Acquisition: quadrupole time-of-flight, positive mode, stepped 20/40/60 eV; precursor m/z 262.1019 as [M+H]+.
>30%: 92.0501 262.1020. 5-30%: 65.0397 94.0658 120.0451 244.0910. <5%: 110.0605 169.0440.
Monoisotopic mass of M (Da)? 261.0936. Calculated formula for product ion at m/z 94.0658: C6H8N+. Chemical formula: C13H15N3OS. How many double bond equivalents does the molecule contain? 8. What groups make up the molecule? amide, pyridine, thiazole. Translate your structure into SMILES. CCc1nc(NC(=O)c2cccc(C)n2)sc1C. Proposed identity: N-(4-ethyl-5-methyl-1,3-thiazol-2-yl)-6-methylpyridine-2-carboxamide.
